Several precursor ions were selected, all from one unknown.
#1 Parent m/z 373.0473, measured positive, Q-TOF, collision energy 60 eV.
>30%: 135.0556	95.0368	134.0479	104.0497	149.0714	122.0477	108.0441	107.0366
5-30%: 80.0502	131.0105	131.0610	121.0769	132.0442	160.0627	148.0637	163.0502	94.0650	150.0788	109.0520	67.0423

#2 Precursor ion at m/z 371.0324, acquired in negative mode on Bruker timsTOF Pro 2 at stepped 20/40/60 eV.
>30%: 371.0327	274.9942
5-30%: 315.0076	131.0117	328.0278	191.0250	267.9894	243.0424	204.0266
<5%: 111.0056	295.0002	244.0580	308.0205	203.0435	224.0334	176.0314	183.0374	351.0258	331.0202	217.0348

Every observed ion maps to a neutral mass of 372.0400 from 373.0473 as [M+H]+; 372.0397 from 371.0324 as [M-H]-.
- Assigned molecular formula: C15H11F3N2O4S
- Fragment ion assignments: from the [M+H]+ precursor, 149.0714 C8H9N2O+; 135.0556 C7H7N2O+; 134.0479 C7H6N2O+; 122.0477 C6H6N2O+; 104.0497 C7H6N+
- SMILES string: CC1Oc2ccc(NS(=O)(=O)c3ccc(F)c(F)c3F)cc2NC1=O
